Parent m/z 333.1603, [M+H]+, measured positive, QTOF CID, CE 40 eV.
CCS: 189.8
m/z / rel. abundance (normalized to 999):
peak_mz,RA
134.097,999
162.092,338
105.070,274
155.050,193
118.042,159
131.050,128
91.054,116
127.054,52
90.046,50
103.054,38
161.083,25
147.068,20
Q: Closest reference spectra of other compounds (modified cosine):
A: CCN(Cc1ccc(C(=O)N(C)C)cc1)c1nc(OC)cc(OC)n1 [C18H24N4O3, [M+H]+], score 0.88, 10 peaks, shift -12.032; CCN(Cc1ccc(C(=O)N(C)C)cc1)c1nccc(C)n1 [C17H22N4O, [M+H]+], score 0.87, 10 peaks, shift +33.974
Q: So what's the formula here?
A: C21H20N2O2
Q: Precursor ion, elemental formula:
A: C21H21N2O2+
Q: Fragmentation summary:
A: 162.092 C10H12NO+; 155.050 C11H7O+; 134.097 C9H12N+
Q: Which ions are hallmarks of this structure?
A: 91.054 = benzyl/tropylium
Q: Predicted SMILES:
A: CN(C)C(=O)c1ccc(CNC(=O)c2cccc3ccccc23)cc1
Q: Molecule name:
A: N-{[4-(dimethylcarbamoyl)phenyl]methyl}naphthalene-1-carboxamide
